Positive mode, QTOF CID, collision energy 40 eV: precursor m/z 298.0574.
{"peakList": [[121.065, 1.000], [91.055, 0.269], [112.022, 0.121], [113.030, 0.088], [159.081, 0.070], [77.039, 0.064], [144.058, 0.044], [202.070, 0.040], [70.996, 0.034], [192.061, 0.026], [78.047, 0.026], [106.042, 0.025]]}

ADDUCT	[M+H]+
FORMULA	C13H15NO3S2
DIAGNOSTIC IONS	91.055 = benzyl/tropylium, 77.039 = phenyl
SMILES	c1c(CS(=O)(=O)Cc2csc(C)n2)cccc1OC
